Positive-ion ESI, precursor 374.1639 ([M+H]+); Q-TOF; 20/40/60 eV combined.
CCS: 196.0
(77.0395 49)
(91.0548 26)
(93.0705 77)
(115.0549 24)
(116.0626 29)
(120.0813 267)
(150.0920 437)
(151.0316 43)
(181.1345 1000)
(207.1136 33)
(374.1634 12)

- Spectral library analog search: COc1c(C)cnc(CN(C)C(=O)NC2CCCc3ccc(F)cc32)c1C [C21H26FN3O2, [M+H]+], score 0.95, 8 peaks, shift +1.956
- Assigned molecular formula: C20H24ClN3O2
- Main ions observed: 181.1345 C10H17N2O+; 151.0316 C9H8Cl+; 150.0920 C9H12NO+; 120.0813 C8H10N+; 77.0395 C6H5+
- Structure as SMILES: COc1c(C)cnc(CN(C)C(=O)NC2CCc3c(Cl)cccc32)c1C
- What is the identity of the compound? 3-(4-chloro-2,3-dihydro-1H-inden-1-yl)-1-[(4-methoxy-3,5-dimethylpyridin-2-yl)methyl]-1-methylurea
